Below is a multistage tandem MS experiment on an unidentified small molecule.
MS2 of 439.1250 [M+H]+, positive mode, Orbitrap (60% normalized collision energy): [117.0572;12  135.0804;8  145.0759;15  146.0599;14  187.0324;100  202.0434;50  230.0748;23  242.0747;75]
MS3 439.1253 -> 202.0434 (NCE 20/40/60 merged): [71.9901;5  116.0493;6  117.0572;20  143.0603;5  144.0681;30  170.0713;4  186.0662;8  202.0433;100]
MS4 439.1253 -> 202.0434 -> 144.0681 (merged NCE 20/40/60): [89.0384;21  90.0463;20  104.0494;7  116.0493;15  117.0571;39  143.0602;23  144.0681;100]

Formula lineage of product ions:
C22H23N4O2S2+ -(C12H15NO2S)-> C10H8N3S+
{"formula": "C22H22N4O2S2", "smiles": "s1c(CC)nn2c(CNS(=O)(=O)c3ccc4c(c3)CCC4)c(-c3ccccc3)nc12", "name": "N-({2-ETHYL-6-PHENYLIMIDAZO[2,1-B][1,3,4]THIADIAZOL-5-YL}METHYL)-2,3-DIHYDRO-1H-INDENE-5-SULFONAMIDE"}
